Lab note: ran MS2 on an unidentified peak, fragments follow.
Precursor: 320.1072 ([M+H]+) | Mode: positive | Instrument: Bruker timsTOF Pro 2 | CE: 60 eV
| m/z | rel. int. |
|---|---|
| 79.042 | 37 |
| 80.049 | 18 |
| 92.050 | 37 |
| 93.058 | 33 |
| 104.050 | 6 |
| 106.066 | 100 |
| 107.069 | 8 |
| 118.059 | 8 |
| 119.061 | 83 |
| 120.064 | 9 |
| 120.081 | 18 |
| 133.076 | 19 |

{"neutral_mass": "319.0991", "precursor_ion": "C15H18N3O3S+", "fragments": "133.076 C8H9N2+; 119.061 C7H7N2+; 93.058 C6H7N+; 92.050 C6H6N+; 79.042 C5H5N+", "formula": "C15H17N3O3S", "rdbe": "9", "groups": "methoxy; sulfonamide; pyridine", "smiles": "COc1ccc(S(=O)(=O)N(Cc2ccncc2)C2CC2)cn1"}
